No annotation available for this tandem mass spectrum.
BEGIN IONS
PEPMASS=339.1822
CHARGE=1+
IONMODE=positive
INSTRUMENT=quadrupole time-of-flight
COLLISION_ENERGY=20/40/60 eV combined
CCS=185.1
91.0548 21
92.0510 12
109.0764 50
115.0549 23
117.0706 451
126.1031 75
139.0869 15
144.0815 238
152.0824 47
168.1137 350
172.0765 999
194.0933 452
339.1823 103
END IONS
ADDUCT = [M+H]+
FORMULA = C19H22N4O2
SMILES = Cc1cc(C)c2cc(C(=O)N3CCCC(c4noc(C)n4)C3)[nH]c2c1
NAME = 4,6-dimethyl-2-[3-(5-methyl-1,2,4-oxadiazol-3-yl)piperidine-1-carbonyl]-1H-indole
